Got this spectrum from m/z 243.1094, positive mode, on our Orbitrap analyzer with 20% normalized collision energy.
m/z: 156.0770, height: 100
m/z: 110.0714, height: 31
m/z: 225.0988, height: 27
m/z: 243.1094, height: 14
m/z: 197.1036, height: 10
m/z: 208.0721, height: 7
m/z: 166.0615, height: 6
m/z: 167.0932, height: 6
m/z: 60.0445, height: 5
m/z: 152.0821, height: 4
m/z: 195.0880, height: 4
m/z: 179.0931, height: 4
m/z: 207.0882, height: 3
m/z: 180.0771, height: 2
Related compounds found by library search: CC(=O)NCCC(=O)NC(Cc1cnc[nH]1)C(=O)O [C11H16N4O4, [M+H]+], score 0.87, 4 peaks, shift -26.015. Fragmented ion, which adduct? [M+H]+. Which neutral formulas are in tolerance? C9H20ClFN2S (+0.6 ppm), C9H14N4O4 (+2.6 ppm), C10H10N8 (-3.0 ppm); 7 CHNOPSFCl formulas within 5 ppm. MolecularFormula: C9H14N4O4. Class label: Carboxylic acids and derivatives / Amino acids, peptides, and analogues. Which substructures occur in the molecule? carboxylic acid; amide; alcohol; primary amine; imidazole. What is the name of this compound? Ser-His. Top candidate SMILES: NC(CO)C(=O)NC(Cc1cnc[nH]1)C(=O)O.
